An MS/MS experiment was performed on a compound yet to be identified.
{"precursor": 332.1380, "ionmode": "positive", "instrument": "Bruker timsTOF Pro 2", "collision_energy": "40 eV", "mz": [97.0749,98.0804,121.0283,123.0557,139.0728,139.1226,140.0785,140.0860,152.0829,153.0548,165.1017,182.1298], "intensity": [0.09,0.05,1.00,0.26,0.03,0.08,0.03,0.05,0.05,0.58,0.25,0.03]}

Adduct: [M+Na]+
Formula: C18H19N3O2
Smiles: N#Cc1cc(C(=O)N2CCC(c3ccccc3)C(CO)C2)c[nH]1
